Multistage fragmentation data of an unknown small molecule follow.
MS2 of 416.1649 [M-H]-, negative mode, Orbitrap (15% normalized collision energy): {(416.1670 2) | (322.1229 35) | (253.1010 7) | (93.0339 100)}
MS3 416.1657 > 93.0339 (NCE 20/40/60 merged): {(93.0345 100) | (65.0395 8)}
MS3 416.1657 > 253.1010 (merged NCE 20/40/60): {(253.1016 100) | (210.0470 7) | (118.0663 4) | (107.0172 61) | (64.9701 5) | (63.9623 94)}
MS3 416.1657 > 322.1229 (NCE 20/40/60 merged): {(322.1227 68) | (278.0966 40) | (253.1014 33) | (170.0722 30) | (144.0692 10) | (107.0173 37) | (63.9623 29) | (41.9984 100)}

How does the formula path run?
C21H26N3O4S- -(C15H21N3O3S)-> C6H5O-
C21H26N3O4S- -(C9H9NO2)-> C12H17N2O2S-
C21H26N3O4S- -(C6H6O)-> C15H20N3O3S-
- What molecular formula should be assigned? C21H27N3O4S
- Molecular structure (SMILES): N1(S(=O)(=O)CCC)CCc2ccc(NC(=O)NCCOc3ccccc3)cc2C1
